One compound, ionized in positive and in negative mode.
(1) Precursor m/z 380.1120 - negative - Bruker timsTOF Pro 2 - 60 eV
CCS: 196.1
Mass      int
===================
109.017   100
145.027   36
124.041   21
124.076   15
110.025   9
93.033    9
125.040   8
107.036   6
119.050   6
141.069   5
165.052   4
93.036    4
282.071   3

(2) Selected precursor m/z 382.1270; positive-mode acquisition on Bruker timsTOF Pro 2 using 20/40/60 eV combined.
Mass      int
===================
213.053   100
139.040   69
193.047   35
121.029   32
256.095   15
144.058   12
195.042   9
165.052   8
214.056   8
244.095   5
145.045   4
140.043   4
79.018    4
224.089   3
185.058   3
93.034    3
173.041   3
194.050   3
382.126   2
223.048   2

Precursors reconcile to 381.1193 from 380.1120 as [M-H]-; 381.1197 from 382.1270 as [M+H]+.
formula	C19H18F3NO4
fragments	from the [M+H]+ precursor, 256.095 C13H13F3NO+, 213.053 C11H8F3O+, 195.042 C11H6F3+, 165.052 C10H7F2+, 121.029 C7H5O2+
smiles	Cc1oc(CN(C)C(=O)C2CC2c2ccccc2C(F)(F)F)cc1C(=O)O
